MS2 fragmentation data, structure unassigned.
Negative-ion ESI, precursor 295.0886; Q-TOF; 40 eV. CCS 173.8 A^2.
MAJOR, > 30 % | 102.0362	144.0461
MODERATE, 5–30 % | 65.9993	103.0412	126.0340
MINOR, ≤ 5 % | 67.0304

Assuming [M-H]-, subtracting the adduct gives 295.0886 + 1.0073 = 296.0959 Da for the neutral.
Accurate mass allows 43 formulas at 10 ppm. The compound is C17H13FN2O2 (-0.8 ppm, 12 rings plus double bonds).
Given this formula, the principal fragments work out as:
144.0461 C9H6NO-, loss of C8H6FNO
126.0340 C9H4N-, loss of C8H8FNO2
67.0304 C3H3N2-, loss of C14H9FO2
Result: 3-fluoro-N-[(5-phenyl-1,3-oxazol-2-yl)methyl]benzamide | C17H13FN2O2 | O=C(NCc1ncc(-c2ccccc2)o1)c1cccc(F)c1
